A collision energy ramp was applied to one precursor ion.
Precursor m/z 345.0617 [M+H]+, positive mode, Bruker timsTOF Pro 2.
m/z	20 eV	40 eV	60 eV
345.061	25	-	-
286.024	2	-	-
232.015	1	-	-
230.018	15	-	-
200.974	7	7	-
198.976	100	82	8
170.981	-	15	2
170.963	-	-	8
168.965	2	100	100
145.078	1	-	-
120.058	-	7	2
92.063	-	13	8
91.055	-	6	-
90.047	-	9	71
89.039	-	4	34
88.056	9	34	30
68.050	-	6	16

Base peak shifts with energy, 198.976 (C8H8BrO+) first, then 168.965 (C7H6Br+) at the top of the ramp.
FRAGMENTS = 230.018 C9H13BrNO+, 198.976 C8H8BrO+, 170.981 C7H8Br+, 168.965 C7H6Br+, 92.063 C7H8+, 90.047 C7H6+, 89.039 C7H5+, 88.056 C4H7FN+
FORMULA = C14H18BrFN2O2
SMILES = c1(CN(C)C(=O)C2CC(F)CN2)cc(Br)ccc1OC
NAME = (2R,4S)-N-[(5-bromo-2-methoxyphenyl)methyl]-4-fluoro-N-methylpyrrolidine-2-carboxamide
